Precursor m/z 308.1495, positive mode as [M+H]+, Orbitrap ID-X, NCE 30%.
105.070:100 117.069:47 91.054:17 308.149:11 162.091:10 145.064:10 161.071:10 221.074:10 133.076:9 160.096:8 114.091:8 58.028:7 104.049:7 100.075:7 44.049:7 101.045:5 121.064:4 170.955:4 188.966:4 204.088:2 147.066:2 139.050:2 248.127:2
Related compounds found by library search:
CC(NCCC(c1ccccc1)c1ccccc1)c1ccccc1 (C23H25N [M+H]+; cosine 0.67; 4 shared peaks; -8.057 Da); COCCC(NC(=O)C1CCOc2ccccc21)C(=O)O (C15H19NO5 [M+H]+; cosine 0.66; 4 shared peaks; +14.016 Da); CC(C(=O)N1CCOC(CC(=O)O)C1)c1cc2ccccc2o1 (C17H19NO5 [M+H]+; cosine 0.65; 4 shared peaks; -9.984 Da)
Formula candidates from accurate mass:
C12H17F4N5 (+0.7 ppm), C16H21NO5 (+0.8 ppm), C9H21N7O3S (-1.4 ppm), C17H17N5O (-3.5 ppm), C9H19ClFN9 (-4.5 ppm); 11 CHNOPSFCl formulas within 5 ppm
Formula:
C17H17N5O
PRECURSOR_FORMULA:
C17H18N5O+
Label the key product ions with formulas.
162.091 C10H12NO+, 145.064 C10H9O+, 105.070 C8H9+, 91.054 C7H7+, 58.028 C2H4NO+
Report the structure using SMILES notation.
c1(-c2nnn(CC(=O)NC(C)c3ccccc3)n2)ccccc1
